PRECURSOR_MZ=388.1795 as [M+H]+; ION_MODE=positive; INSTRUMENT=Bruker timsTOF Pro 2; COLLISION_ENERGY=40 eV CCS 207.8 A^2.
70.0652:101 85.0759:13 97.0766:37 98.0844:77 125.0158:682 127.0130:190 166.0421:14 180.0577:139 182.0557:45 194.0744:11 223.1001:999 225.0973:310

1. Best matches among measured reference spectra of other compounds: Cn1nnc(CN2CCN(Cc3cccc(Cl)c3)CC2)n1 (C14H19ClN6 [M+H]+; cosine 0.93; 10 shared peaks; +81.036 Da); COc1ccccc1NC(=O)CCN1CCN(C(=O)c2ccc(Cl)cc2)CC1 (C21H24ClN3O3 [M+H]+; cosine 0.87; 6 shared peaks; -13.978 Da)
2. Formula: C21H26ClN3O2
3. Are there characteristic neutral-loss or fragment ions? 125.0158 = chlorobenzyl
4. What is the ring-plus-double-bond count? 10
5. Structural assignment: COc1ccccc1NC(=O)CCN1CCN(Cc2ccc(Cl)cc2)CC1
